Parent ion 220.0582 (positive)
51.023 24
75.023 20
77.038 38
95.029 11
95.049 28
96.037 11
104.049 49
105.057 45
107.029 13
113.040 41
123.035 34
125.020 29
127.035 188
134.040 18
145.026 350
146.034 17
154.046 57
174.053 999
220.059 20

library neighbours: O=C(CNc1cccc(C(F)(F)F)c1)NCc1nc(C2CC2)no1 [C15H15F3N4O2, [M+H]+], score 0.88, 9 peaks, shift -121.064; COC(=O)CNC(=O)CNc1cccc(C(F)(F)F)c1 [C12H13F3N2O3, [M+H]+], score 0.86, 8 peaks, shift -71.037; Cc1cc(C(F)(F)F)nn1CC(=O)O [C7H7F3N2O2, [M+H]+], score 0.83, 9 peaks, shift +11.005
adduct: [M+H]+
neutral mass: 219.0507
candidate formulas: C9H8F3NO2 (+1.0 ppm), C7H5N7O2 (+2.1 ppm), C6H9F4NO3 (-4.3 ppm); 5 CHNOPSFCl formulas within 5 ppm
formula: C9H8F3NO2
precursor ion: C9H9F3NO2+
diagnostic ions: 77.038 = phenyl
smiles: O=C(O)CNc1cccc(C(F)(F)F)c1
instrument: Orbitrap ID-X, MSn scans merged into one pseudo-MS2
collision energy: stepped or merged NCE 20/30/40/60
